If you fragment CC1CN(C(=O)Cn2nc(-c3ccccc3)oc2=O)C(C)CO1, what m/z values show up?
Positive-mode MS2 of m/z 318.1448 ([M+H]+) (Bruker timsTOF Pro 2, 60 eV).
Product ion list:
TALL [above 30% of base peak]: 104.050
MEDIUM [5-30%]: 131.061	77.040
SHORT [below 5%]: 84.045
